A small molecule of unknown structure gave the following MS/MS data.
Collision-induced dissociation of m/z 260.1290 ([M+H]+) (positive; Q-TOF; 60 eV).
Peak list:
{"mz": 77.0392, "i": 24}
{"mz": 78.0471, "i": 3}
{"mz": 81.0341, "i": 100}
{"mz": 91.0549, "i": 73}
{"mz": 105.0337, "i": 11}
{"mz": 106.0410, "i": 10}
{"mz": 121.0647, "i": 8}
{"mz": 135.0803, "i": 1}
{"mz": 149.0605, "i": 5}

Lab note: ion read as [M+H]+, so M = 260.1290 - 1.0073 = 259.1217 Da.
Candidates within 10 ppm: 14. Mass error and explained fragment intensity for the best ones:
C8H17N7OS +0.8 ppm, 100%
C15H17NO3 +3.4 ppm, 100%
C9H18N5O2P +7.4 ppm, 100%
C8H14FN7O2 +9.3 ppm, 100%
Rather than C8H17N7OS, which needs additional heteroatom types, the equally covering C15H17NO3 is selected (+3.4 ppm, RDBE 8).
Subformula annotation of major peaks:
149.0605 C9H9O2+, loss of C6H9NO
121.0647 C8H9O+, loss of C7H9NO2
106.0410 C7H6O+, loss of C8H12NO2
105.0337 C7H5O+, loss of C8H13NO2; benzoyl
91.0549 C7H7+, loss of C8H11NO3
81.0341 C5H5O+, loss of C10H13NO2
77.0392 C6H5+, loss of C9H13NO3; phenyl
Fragmentation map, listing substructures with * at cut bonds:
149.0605 *C(=O)c1ccc(C)c(OC)c1
121.0647 *c1ccc(C)c(OC)c1
91.0549 *c1ccc(C)c(*)c1
81.0341 *Cc1ccco1
In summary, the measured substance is COc1cc(C(=O)N(C)Cc2ccco2)ccc1C, of composition C15H17NO3.
